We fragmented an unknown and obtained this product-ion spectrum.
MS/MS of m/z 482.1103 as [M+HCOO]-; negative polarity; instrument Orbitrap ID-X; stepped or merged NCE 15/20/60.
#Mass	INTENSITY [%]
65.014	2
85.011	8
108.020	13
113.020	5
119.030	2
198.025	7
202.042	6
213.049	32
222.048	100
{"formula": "C22H17F2N5OS", "smiles": "CC(c1nc(-c2ccc(C#N)cc2)cs1)C(O)(Cn1cncn1)c1cc(F)ccc1F", "name": "Isavuconazole"}
